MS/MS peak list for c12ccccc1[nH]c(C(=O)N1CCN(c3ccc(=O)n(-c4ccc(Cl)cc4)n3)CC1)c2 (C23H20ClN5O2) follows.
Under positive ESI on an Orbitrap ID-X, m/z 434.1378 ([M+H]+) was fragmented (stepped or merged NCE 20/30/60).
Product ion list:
strong (>30%): 144.0439 [C9H6NO+]
medium (5-30%): 434.1376 [C23H21ClN5O2+] 291.1006 [C14H16ClN4O+] 126.0101
weak (<5%): 89.0382 317.0795 [C15H14ClN4O2+] 116.0490 [C8H6N+] 121.0644 335.0894 134.0596 136.0866 [C7H10N3+] 205.0163 [C10H6ClN2O+]
